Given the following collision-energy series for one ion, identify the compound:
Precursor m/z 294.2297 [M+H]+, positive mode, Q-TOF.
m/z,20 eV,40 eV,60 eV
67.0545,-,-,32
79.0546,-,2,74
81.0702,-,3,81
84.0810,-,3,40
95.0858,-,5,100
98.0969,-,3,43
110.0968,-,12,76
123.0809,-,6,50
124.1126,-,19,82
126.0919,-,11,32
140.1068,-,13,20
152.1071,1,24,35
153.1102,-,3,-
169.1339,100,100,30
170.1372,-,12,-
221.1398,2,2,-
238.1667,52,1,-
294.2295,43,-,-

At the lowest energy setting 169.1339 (C9H17N2O+) is the base peak; at the highest, 95.0858 (C7H11+) is.
1. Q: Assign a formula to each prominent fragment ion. 238.1667 C11H20N5O+; 169.1339 C9H17N2O+; 152.1071 C9H14NO+; 140.1068 C8H14NO+; 126.0919 C7H12NO+; 124.1126 C8H14N+; 123.0809 C8H11O+; 110.0968 C7H12N+
2. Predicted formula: C15H27N5O
3. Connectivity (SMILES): c1(CN2CCCC(CC(N)=O)CC2)ncnn1C(C)(C)C
